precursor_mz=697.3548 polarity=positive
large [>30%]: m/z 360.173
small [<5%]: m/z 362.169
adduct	[2M+Na]+
neutral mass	337.1824
formula	C17H27N3O2S
rdbe	6
instrument	Bruker timsTOF Pro 2
collision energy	40 eV
ccs	263.6
